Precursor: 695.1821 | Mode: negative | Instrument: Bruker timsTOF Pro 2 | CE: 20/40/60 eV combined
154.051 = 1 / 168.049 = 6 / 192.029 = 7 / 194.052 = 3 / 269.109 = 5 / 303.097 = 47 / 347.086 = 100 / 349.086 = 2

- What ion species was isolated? [2M-H]-
- neutral_monoisotopic_mass: 348.0944
- Which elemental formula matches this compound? C17H17FN2O3S
- Fragment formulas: 192.029 C10H7FNS-
- Putative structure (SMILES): O=C(O)C1CCCCN1C(=O)c1cnc(Cc2ccc(F)cc2)s1
